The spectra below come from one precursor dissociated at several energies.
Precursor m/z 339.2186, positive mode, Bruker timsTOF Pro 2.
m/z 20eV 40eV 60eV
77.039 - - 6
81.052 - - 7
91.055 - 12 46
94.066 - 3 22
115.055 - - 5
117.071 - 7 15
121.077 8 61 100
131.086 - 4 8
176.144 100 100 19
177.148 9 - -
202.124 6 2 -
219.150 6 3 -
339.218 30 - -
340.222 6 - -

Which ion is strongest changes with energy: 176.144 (C12H18N+) at the low end, 121.077 (C7H9N2+) at the high end.
State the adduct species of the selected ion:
[M+H]+
Major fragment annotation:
176.144 C12H18N+; 121.077 C7H9N2+; 117.071 C9H9+; 94.066 C6H8N+; 91.055 C7H7+
What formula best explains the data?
C20H26N4O
Output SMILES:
O=C(NC1CCc2cn[nH]c2C1)N1CCC(Cc2ccccc2)CC1
